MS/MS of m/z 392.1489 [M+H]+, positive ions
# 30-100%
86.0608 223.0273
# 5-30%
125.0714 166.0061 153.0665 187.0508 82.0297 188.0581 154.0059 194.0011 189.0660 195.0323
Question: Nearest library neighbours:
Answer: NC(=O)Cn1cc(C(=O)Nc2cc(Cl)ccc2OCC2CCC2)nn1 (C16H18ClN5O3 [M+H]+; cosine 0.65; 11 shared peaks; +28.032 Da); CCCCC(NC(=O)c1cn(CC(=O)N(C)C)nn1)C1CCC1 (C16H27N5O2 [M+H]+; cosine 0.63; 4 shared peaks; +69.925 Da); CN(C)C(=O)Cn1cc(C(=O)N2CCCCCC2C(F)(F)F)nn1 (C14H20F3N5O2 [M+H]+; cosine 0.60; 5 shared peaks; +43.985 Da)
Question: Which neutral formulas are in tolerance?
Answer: C18H22ClN5O3 (+1.3 ppm), C11H24F2N5O6P (-4.1 ppm), C12H29N3O7S2 (-7.8 ppm); 117 CHNOPSFCl formulas within 10 ppm
Question: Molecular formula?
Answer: C18H22ClN5O3
Question: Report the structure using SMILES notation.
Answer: CN(C)C(=O)Cn1cc(C(=O)Nc2cc(Cl)ccc2OCC2CCC2)nn1
Question: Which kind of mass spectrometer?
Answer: Bruker timsTOF Pro 2
Question: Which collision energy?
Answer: 40 eV
Question: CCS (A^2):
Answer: 198.9
